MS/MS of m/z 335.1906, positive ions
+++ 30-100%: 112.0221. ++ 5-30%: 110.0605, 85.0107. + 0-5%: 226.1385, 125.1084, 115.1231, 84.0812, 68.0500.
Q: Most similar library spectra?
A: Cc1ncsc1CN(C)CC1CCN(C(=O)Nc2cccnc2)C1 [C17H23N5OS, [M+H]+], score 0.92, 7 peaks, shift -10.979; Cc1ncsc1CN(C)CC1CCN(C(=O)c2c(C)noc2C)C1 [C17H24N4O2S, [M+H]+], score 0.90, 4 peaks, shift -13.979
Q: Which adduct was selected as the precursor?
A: [M+H]+
Q: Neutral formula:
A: C17H26N4OS
Q: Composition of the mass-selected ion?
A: C17H27N4OS+
Q: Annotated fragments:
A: 115.1231 C6H15N2+; 112.0221 C5H6NS+; 110.0605 C6H8NO+; 68.0500 C4H6N+
Q: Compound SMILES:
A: Cc1ncsc1CN(C)CC1CCN(Cc2c(C)noc2C)C1
Q: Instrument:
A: Bruker timsTOF Pro 2
Q: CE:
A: 40 eV
Q: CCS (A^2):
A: 174.3
